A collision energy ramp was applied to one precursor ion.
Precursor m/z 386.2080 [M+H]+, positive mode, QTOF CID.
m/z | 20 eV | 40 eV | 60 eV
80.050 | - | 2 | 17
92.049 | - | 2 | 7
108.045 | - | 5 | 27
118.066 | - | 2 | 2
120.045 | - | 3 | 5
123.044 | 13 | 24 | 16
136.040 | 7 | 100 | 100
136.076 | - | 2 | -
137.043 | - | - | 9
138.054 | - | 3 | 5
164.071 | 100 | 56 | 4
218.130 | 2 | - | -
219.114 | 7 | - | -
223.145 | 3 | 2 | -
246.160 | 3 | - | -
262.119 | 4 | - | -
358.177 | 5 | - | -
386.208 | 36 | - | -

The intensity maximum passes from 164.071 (C9H10NO2+) at low energy to 136.040 (C7H6NO2+) at high energy.
formula	C21H27N3O4
smiles	CCOc1nc(C)ccc1C(=O)N1CCC(NC(=O)c2cc(C)oc2C)CC1
name	N-[1-(2-ethoxy-6-methylpyridine-3-carbonyl)piperidin-4-yl]-2,5-dimethylfuran-3-carboxamide
